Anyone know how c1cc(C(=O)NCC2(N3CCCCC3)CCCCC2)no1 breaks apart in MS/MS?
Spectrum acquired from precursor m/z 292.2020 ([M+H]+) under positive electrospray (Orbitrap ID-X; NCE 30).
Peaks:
86.0960:999 207.1126:309 95.0851:255 125.0341:157 113.0342:149 292.2022:95
